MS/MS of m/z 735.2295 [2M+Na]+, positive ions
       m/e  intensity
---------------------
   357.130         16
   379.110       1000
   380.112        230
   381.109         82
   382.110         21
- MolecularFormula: C19H20N2O3S
- Instrument: Bruker timsTOF Pro 2
- Which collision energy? 20 eV
- CCS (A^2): 258.5
